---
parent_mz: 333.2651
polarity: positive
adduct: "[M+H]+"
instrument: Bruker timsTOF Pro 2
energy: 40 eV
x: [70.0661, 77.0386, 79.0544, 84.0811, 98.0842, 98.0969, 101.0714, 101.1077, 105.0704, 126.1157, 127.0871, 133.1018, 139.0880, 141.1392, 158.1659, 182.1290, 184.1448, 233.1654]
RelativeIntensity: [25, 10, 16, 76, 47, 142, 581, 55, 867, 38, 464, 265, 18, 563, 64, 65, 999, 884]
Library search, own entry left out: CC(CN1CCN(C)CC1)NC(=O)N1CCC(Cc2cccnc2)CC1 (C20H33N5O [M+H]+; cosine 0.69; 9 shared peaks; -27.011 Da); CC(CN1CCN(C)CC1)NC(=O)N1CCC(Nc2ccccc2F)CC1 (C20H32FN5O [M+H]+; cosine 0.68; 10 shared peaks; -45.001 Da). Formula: C19H32N4O. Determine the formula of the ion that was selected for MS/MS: C19H33N4O+. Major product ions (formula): 233.1654 C14H21N2O+; 184.1448 C9H18N3O+; 141.1392 C8H17N2+; 105.0704 C8H9+; 101.0714 C4H9N2O+. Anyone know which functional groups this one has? tertiary amine, urea, benzene ring, piperazine. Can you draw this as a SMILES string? Cc1cccc(C(C)CNC(=O)NC(C)CN2CCN(C)CC2)c1.
